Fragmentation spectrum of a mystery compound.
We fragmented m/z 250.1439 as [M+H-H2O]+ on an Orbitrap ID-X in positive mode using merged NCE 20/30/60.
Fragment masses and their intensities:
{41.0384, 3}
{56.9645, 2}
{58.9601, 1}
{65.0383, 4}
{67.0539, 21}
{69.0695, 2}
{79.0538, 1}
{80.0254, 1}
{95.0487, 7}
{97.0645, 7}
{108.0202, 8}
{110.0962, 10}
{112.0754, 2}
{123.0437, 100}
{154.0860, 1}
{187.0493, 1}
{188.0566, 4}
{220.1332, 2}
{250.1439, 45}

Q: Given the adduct [M+H-H2O]+, what is the neutral mass? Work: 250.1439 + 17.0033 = 267.1472 Da.
Mass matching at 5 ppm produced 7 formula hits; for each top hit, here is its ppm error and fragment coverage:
C14H21NO4 +0.5 ppm, 95%
C7H21N7O2S -2.1 ppm, 35%
C9H22ClN5O2 +3.7 ppm, 82%
C8H22N5O3P +4.3 ppm, 38%
With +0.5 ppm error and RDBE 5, C14H21NO4 fits the fragments better than the alternatives.
Assign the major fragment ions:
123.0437 C7H7O2+, loss of C7H13NO
110.0962 C7H12N+, loss of C7H8O3
108.0202 C6H4O2+, loss of C8H16NO
97.0645 C6H9O+, loss of C8H11NO2
95.0487 C6H7O+, loss of C8H13NO2
67.0539 C5H7+, loss of C9H13NO3
65.0383 C5H5+, loss of C9H15NO3
Hence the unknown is c1(CC)occc1C(=O)N(C)CC1(O)CCOCC1, corresponding to C14H21NO4.
